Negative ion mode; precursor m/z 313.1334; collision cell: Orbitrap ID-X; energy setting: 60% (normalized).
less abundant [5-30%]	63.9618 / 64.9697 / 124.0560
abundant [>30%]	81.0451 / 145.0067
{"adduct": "[M-H]-", "neutral_mass": "314.1413", "formula": "C13H22N4O3S", "smiles": "Cn1cc(S(=O)(=O)NCC2(N3CCOCC3)CCC2)cn1"}
